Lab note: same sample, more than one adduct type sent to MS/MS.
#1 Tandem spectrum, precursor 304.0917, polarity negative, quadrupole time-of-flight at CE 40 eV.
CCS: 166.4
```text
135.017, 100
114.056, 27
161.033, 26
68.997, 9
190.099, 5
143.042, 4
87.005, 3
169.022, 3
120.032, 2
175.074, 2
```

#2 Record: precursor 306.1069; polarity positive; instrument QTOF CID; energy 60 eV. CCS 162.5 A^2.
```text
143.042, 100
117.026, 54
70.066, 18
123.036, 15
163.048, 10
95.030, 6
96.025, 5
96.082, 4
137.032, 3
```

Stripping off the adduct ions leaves 305.0990 from 304.0917 as [M-H]-, 305.0996 from 306.1069 as [M+H]+.
formula: C12H14F3N3O3
fragments: from the [M+H]+ precursor, 163.048 C6H6F3N2+, 143.042 C6H5F2N2+, 137.032 C4H4F3N2+, 96.082 C6H10N+, 70.066 C4H8N+
smiles: CC(C(=O)N1CCCC1C(=O)O)n1ccc(C(F)(F)F)n1
